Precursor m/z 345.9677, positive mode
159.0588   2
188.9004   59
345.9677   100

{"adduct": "[M+H]+", "neutral_mass": "344.9605", "formula": "C11H12BrN3OS2", "smiles": "CC(C)(C)c1nnc(NC(=O)c2sccc2Br)s1", "instrument": "Orbitrap ID-X", "collision_energy": "NCE 20"}
